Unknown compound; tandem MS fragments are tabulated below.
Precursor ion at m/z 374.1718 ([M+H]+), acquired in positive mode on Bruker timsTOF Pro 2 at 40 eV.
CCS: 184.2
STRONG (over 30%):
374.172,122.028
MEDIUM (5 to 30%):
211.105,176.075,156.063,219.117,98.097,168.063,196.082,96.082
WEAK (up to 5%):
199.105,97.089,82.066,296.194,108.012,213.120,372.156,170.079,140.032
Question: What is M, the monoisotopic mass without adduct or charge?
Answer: 373.1636
Question: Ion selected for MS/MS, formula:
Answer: C17H26F2N3O2S+
Question: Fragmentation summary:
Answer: 211.105 C11H13F2N2+; 199.105 C10H13F2N2+; 176.075 C7H14NO2S+; 168.063 C9H8F2N+; 156.063 C8H8F2N+; 122.028 C3H8NO2S+; 98.097 C6H12N+; 96.082 C6H10N+
Question: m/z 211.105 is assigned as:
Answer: C11H13F2N2+
Question: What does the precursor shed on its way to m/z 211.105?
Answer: C6H13NO2S
Question: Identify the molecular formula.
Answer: C17H25F2N3O2S
Question: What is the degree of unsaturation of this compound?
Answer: 6
Question: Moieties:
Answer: tertiary amine; aniline nitrogen; sulfonamide; benzene ring; piperidine; piperazine; aryl fluoride
Question: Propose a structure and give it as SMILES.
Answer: CS(=O)(=O)N1CCCC(CN2CCN(c3cc(F)ccc3F)CC2)C1
